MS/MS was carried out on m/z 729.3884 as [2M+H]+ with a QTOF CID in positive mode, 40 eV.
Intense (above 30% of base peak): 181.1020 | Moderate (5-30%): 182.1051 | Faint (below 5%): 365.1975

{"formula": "C21H24N4O2", "smiles": "Cc1cccc(-c2ccc(CNC(=O)N3CCN4C(=O)NCC4C3)cc2)c1"}
